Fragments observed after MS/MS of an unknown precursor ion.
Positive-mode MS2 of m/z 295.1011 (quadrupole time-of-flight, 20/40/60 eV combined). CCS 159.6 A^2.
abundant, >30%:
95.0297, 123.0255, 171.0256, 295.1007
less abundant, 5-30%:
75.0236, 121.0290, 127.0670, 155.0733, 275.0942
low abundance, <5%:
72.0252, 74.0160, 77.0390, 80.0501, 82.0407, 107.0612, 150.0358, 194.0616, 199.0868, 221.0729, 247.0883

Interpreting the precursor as [M+H]+ gives M = 295.1011 - 1.0073, i.e. 294.0938 Da.
We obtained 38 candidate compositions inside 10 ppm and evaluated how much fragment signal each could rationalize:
C13H12F2N4O2 +3.4 ppm, 100%
C8H13ClF2N8 +6.3 ppm, 100%
C16H11FN4O +7.3 ppm, 100%
Tie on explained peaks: C13H12F2N4O2 vs C8H13ClF2N8. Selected C13H12F2N4O2 at +3.4 ppm, RDBE 9.
My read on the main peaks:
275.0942 C13H12FN4O2+, loss of hydrogen fluoride (FH)
171.0256 C8H5F2O2+, loss of C5H8N4
121.0290 C7H5O2+, loss of C6H8F2N4
95.0297 C6H4F+, loss of C7H9FN4O2
Likely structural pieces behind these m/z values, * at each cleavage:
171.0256 *C(=O)c1ccccc1OC(F)F
121.0290 *Oc1ccccc1C(*)=O
All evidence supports C13H12F2N4O2 with the connectivity O=C(c1ccccc1OC(F)F)N1CCn2cnnc2C1.
